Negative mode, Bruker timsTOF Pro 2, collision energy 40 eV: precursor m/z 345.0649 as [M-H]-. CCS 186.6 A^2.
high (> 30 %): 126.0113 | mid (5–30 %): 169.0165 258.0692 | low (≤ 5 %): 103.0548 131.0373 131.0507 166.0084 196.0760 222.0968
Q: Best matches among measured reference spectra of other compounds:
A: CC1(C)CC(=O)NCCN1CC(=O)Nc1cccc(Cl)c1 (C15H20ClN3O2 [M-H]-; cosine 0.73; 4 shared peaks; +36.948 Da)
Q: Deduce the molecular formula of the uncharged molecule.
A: C17H15ClN2O4
Q: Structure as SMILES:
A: OC(=O)c1ccc(CCC(=O)Nc2ccc(Cl)c(C(N)=O)c2)cc1
Q: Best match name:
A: 4-{2-[(3-carbamoyl-4-chlorophenyl)carbamoyl]ethyl}benzoic acid
